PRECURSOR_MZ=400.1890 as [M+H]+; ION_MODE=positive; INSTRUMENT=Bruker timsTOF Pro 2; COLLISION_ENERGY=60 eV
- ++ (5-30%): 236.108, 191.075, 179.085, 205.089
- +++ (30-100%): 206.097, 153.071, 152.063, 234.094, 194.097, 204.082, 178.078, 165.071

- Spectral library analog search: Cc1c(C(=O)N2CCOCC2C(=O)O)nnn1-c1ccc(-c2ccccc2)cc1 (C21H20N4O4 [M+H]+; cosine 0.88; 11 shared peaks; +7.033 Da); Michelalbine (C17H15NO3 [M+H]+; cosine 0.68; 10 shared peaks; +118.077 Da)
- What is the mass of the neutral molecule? 399.1808
- What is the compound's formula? C22H21N7O
- Formula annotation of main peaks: 153.071 C12H9+; 152.063 C12H8+
- Annotated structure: Cc1c(C(=O)N2CCn3cnnc3C2C)nnn1-c1ccc(-c2ccccc2)cc1
